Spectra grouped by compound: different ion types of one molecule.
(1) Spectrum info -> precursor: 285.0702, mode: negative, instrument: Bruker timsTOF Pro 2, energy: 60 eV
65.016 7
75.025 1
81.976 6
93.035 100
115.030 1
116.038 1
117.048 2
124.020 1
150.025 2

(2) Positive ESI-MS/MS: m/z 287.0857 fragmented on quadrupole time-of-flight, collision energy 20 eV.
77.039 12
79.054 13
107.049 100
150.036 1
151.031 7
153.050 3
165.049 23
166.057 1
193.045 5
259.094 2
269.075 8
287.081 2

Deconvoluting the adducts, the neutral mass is 286.0775 from 285.0702 as [M-H]-, 286.0784 from 287.0857 as [M+H]+.
{"formula": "C15H14N2O2S", "fragments": "from the [M+H]+ precursor, 269.075 C15H13N2OS+, 165.049 C8H9N2S+, 107.049 C7H7O+, 79.054 C6H7+, 77.039 C6H5+", "smiles": "N(C(=O)COc1ccccc1)c1sc(C)c(C)c1C#N"}
